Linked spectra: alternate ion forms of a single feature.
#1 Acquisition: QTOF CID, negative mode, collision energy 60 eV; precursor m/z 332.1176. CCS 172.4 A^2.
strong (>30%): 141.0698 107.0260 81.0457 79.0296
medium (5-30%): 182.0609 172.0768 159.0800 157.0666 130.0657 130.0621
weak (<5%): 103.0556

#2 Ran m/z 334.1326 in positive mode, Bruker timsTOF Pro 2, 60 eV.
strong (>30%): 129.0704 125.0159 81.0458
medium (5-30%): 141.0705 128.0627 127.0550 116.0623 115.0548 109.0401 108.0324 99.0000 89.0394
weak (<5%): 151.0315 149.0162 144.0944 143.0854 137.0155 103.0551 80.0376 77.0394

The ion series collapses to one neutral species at 333.1249 from 332.1176 as [M-H]-; 333.1253 from 334.1326 as [M+H]+.
- Give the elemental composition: C17H20ClN3O2
- Can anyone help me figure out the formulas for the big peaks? from the [M-H]- precursor, 159.0800 C11H11O-; 141.0698 C11H9-; 107.0260 C5H3N2O-; 81.0457 C4H5N2-; 79.0296 C4H3N2-
- In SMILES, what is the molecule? C(C(=O)NCC1(c2ccccc2Cl)CCOCC1)c1ncc[nH]1
